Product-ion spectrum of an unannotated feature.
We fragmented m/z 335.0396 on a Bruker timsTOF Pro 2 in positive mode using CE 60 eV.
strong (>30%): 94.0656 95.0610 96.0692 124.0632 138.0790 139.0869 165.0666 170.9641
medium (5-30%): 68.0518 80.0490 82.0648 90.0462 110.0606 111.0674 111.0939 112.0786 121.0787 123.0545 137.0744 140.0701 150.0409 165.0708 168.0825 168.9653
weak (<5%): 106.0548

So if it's [M+H]+, the molecule itself is 335.0396 - 1.0073 = 334.0323 Da.
The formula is C15H15BrN2O2 (+1.9 ppm, RDBE 9).
Assign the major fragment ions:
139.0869 C7H11N2O+, loss of C8H5BrO
138.0790 C7H10N2O+, loss of C8H6BrO
124.0632 C6H8N2O+, loss of C9H8BrO
96.0692 C5H8N2+, loss of C10H8BrO2
95.0610 C5H7N2+, loss of C10H9BrO2
Candidate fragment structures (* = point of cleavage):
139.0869 *Nc1cn(C)c(=O)cc1C
138.0790 *Nc1cn(C)c(=O)cc1C
Compound: c1cccc(Br)c1CC(=O)Nc1cn(C)c(=O)cc1C; Formula: C15H15BrN2O2
